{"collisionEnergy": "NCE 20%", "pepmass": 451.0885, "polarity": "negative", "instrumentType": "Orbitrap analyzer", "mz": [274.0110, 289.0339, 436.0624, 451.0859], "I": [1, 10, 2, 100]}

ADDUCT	[M-H]-
FORMULA	C20H20O12
RDBE	11
GROUPS	phenol; alcohol; methoxy; glycoside; benzene ring
SMILES	COc1c(OC2OC(CO)C(O)C(O)C2O)cc(O)c2c(=O)c3c(O)ccc(O)c3oc12
